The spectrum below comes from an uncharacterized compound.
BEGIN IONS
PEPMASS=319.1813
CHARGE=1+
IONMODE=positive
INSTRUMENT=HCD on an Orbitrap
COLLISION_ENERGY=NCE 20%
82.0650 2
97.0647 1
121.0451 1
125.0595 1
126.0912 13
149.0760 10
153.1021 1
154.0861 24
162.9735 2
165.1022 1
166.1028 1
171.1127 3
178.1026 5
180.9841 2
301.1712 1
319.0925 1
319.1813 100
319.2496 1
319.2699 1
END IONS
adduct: [M+H]+
fragments: 178.1026 C11H13FN+, 154.0861 C8H12NO2+, 149.0760 C10H10F+, 126.0912 C7H12NO+
formula: C18H23FN2O2
rdbe: 8
groups: amide, secondary amine, benzene ring, pyrrolidine, aryl fluoride
smiles: c1cc(C2(CNC(=O)C34CNCC3CCOC4)CC2)ccc1F
